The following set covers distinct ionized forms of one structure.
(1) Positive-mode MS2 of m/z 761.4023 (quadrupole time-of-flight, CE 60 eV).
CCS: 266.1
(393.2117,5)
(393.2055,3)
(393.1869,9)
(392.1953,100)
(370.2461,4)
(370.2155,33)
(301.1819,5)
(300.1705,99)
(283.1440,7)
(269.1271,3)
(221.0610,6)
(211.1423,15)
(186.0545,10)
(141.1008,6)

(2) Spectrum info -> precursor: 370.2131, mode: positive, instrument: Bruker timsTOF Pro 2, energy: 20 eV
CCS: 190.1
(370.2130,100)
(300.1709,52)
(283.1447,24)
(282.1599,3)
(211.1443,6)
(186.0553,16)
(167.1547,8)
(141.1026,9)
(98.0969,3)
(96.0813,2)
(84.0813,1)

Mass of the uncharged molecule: 369.2065 from 761.4023 as [2M+Na]+; 369.2058 from 370.2131 as [M+H]+.
- what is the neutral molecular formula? C21H27N3O3
- Fragmentation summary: from the [2M+Na]+ precursor, 392.1953 C21H27N3NaO3+; 300.1705 C17H22N3O2+; 283.1440 C17H19N2O2+; 186.0545 C11H8NO2+
- Deduced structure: Cc1nc(C(=O)N2CCCC(CNC(=O)C(C)C)C2)c(-c2ccccc2)o1
